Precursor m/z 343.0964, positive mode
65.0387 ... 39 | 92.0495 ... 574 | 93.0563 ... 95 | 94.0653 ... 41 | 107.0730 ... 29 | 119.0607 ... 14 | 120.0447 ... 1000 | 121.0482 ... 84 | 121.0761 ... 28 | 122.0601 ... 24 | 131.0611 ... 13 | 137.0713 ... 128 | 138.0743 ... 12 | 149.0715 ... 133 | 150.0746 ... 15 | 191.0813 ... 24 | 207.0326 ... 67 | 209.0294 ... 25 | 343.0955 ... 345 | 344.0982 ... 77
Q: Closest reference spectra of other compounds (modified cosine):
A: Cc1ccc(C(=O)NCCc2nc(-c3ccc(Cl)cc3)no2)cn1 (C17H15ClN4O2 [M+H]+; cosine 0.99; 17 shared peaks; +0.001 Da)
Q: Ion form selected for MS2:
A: [M+H]+
Q: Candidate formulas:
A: C17H15ClN4O2 (+2.3 ppm), C13H20ClFO7 (+2.8 ppm), C11H17ClF2N4O4 (-4.4 ppm), C9H20Cl2N8S (-5.1 ppm); 101 CHNOPSFCl formulas within 10 ppm
Q: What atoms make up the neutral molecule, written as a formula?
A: C17H15ClN4O2
Q: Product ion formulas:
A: 207.0326 C10H8ClN2O+; 149.0715 C8H9N2O+; 137.0713 C7H9N2O+; 120.0447 C7H6NO+; 94.0653 C6H8N+; 92.0495 C6H6N+
Q: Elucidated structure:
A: Cc1ccc(C(=O)NCCc2nc(-c3cccc(Cl)c3)no2)cn1
Q: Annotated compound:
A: N-{2-[3-(3-chlorophenyl)-1,2,4-oxadiazol-5-yl]ethyl}-6-methylpyridine-3-carboxamide
Q: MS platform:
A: Bruker timsTOF Pro 2
Q: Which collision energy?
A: stepped 20/40/60 eV
Q: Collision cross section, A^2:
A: 175.9
